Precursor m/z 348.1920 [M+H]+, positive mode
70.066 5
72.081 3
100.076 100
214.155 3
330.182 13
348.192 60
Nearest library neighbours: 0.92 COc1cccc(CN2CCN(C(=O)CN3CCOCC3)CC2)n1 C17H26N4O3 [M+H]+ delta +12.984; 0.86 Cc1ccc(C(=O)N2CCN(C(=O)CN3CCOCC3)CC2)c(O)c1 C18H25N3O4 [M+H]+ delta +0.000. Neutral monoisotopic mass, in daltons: 347.1845. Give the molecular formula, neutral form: C18H25N3O4. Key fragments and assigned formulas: 330.182 C18H24N3O3+; 214.155 C10H20N3O2+; 100.076 C5H10NO+; 70.066 C4H8N+. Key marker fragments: 100.076 = methylene-morpholinium. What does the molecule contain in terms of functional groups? amide; phenol; tertiary amine; benzene ring; piperazine; morpholine. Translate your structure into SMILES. C1COCCN1CC(=O)N1CCN(C(=O)Cc2ccccc2O)CC1. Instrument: Bruker timsTOF Pro 2. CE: 20/40/60 eV combined. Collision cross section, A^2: 170.7.
